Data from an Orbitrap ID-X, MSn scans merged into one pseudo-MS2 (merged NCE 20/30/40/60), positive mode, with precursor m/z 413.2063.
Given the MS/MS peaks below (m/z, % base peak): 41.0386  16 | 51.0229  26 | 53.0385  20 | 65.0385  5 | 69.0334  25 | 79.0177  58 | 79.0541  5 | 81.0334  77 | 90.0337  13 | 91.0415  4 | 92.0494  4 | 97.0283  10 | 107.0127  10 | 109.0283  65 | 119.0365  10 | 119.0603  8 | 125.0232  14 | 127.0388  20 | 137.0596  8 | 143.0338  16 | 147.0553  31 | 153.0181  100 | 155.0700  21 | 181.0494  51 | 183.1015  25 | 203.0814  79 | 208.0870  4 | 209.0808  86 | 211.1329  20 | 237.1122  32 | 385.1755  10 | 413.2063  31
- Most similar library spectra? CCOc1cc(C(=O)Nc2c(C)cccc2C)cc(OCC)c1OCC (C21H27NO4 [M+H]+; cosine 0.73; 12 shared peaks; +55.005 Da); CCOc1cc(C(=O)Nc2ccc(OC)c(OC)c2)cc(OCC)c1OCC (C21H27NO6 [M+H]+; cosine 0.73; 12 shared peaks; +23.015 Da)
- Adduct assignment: [M+H]+
- Neutral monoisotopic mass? 412.1998
- Which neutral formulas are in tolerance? C23H28N2O5 (-1.9 ppm), C22H34FO2PS (-2.7 ppm), C13H29ClF4N6O2 (+3.3 ppm), C17H33ClN2O7 (+3.4 ppm), C27H28N2S (+4.1 ppm); 49 CHNOPSFCl formulas within 5 ppm
- What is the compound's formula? C23H28N2O5
- SMILES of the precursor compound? c1(NC(=O)c2cc(OCC)c(OCC)c(OCC)c2)cccc(N2CCCC2=O)c1
- Compound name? 3,4,5-triethoxy-N-[3-(2-oxopyrrolidin-1-yl)phenyl]benzamide
